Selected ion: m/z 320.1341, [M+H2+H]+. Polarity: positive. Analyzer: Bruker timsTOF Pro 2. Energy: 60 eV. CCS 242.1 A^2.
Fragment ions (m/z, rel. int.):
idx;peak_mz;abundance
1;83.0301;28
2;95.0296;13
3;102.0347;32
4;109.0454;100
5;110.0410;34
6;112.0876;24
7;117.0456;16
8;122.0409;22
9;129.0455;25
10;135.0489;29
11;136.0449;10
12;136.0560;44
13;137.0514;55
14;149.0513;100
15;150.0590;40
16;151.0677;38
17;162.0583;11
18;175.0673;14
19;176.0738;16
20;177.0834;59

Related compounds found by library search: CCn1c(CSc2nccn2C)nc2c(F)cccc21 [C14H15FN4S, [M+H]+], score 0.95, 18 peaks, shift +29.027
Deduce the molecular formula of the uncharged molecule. C14H20FNO4S
Fragment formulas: 177.0834 C7H15NO2S+; 176.0738 C7H14NO2S+; 151.0677 C5H13NO2S+; 150.0590 C5H12NO2S+; 149.0513 C5H11NO2S+; 137.0514 C4H11NO2S+; 112.0876 C7H12O+; 109.0454 C7H6F+
Top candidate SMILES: COCC1CN(S(=O)(=O)c2ccccc2F)CC(C)(C)O1
